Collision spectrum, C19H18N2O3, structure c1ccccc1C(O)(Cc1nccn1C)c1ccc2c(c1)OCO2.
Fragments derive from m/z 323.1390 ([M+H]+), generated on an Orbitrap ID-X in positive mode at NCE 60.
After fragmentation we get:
m/z	relative abundance	annotation
83.0602	0.33	C4H7N2+
135.0439	0.32	C8H7O2+
165.0698	0.75	C13H9+
170.0838	0.84	C11H10N2+
183.0917	0.38	C12H11N2+
185.0708	0.15	C11H9N2O+
193.0647	0.29	C14H9O+
214.0736	1.00	C12H10N2O2+
223.0754	0.24	C15H11O2+
247.1229	0.59	C17H15N2+
275.1180	0.20	C18H15N2O+
305.1283	0.87	C19H17N2O2+
